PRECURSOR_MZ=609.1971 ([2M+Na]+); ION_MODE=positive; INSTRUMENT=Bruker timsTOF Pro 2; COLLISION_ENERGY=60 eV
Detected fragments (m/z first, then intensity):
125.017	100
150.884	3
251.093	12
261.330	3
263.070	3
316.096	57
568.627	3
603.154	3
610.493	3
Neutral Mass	293.1043
Formula	C13H16ClN5O
Groups	benzene ring, aryl chloride
Smiles	Clc1cccc(Cn2nnnc2N2CCCOCC2)c1
